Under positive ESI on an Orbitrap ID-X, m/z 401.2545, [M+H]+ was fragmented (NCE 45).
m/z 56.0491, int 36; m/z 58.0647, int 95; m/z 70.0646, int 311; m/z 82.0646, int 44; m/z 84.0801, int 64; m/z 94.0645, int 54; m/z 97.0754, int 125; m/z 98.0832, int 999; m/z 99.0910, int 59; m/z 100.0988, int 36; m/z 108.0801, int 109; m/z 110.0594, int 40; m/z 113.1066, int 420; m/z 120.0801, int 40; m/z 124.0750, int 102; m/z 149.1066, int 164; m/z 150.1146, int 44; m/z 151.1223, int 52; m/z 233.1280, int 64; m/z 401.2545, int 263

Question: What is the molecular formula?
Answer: C22H32N4O3
Question: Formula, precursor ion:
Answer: C22H33N4O3+
Question: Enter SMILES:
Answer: CN1CCN(CC#CCOC2CCN(C(=O)c3noc4c3CCCC4)CC2)CC1
